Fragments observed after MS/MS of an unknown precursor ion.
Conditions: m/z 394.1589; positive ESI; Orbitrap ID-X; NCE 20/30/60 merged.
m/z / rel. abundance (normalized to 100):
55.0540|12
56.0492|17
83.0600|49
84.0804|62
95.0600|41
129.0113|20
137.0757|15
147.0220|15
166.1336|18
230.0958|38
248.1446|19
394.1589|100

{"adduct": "[M+H]+", "formula": "C19H24FN3O3S", "smiles": "Cc1cc(CCC(=O)N2CCC(S(=O)(=O)c3nccn3C)CC2)ccc1F"}
